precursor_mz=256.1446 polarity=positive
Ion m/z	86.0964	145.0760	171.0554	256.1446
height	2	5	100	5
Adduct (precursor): [M+H]+. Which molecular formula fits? C15H17N3O. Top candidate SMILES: O=C(Nc1cnc2ccccc2c1)NC1CCCC1. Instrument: Orbitrap ID-X. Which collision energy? 30% (normalized).
